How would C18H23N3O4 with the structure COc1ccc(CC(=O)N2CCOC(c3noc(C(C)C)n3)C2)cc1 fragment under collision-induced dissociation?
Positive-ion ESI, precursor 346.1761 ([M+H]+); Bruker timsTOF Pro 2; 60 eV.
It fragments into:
77.0385 13
78.0461 9
86.0599 21
91.0541 13
106.0411 3
121.0649 100
128.0820 8
CCS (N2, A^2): 183.9
